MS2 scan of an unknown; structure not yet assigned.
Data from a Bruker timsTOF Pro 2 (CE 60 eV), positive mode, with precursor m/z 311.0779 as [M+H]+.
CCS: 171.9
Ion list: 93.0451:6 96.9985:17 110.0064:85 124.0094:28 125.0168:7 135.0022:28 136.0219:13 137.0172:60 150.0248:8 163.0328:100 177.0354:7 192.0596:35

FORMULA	C13H12F2N4OS
SMILES	CCc1nc(NCc2cc(C(F)F)on2)c2ccsc2n1
